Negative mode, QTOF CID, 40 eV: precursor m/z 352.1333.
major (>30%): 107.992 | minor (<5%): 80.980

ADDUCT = [M+HCOO]-
FORMULA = C15H21N3O2S
FRAGMENTS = 107.992 C5H2NS-
SMILES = COC1(C)CCCN(C(=O)NCc2ccc(C#N)s2)CC1
